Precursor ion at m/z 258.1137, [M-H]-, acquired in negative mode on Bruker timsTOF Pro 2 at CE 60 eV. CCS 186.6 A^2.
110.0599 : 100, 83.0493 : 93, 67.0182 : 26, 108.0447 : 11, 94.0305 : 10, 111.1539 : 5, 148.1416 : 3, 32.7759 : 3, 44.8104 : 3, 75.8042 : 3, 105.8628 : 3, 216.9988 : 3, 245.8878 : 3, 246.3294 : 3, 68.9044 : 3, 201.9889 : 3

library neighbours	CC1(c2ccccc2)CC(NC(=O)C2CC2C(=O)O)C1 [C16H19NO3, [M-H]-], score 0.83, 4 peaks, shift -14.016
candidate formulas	C6H19FN5O3P (+0.1 ppm), C15H17NO3 (+0.5 ppm), C13H19F2NS (+1.3 ppm), C12H18FNO4 (-3.9 ppm); 14 CHNOPSFCl formulas within 10 ppm
formula	C15H17NO3
fragments	110.0599 C6H8NO-; 108.0447 C6H6NO-; 94.0305 C5H4NO-; 83.0493 C5H7O-; 67.0182 C4H3O-
smiles	O=C(O)C1CC1C(=O)NC1CC(c2ccccc2)C1
